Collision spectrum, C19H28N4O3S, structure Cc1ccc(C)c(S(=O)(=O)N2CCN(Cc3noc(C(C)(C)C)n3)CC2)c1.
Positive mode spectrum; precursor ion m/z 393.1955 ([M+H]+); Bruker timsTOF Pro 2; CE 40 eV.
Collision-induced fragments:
83.0603 , 4 = C4H7N2+
97.0762 , 56 = C5H9N2+
105.0701 , 13 = C8H9+
119.0854 , 3
267.1167 , 100 = C13H19N2O2S+
269.1144 , 7
